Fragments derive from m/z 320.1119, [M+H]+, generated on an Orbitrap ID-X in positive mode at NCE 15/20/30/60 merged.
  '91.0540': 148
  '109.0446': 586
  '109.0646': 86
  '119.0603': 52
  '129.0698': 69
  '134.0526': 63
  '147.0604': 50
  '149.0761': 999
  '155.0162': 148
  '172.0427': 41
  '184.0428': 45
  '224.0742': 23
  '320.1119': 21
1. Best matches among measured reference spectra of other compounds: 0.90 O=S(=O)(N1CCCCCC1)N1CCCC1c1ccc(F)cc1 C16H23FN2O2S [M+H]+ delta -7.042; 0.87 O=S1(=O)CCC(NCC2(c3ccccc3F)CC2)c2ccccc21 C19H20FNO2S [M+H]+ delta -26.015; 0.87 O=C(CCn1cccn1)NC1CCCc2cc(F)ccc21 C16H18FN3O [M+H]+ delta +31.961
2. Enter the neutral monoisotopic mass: 319.1042
3. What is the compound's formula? C17H18FNO2S
4. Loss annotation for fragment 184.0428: C9H9F
5. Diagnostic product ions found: 109.0446 = fluorobenzyl, 91.0540 = benzyl/tropylium
6. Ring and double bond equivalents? 9
7. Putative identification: Ro 67-7476
8. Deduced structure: N1(S(=O)(=O)c2ccc(C)cc2)CCCC1c1ccc(F)cc1
